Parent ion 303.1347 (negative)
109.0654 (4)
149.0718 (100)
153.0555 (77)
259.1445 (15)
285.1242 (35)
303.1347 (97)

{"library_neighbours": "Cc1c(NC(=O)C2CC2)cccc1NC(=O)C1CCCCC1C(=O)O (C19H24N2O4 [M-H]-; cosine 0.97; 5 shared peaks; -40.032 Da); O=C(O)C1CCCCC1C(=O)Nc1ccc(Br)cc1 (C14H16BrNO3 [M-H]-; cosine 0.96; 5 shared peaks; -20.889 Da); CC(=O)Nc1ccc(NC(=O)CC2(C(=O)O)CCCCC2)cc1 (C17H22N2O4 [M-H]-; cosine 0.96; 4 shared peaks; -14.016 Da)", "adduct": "[M-H]-", "candidate_formulas": "C16H20N2O4 (-1.1 ppm), C12H24F3O3P (+1.5 ppm), C14H25FN2S2 (-7.7 ppm); 31 CHNOPSFCl formulas within 10 ppm", "formula": "C16H20N2O4", "fragments": "285.1242 C16H17N2O3-; 259.1445 C15H19N2O2-; 153.0555 C8H9O3-; 149.0718 C8H9N2O-; 109.0654 C7H9O-", "smiles": "CC(=O)Nc1ccc(NC(=O)CC2(C(=O)O)CCCC2)cc1", "instrument": "Bruker timsTOF Pro 2", "collision_energy": "20 eV", "ccs": "178.0"}
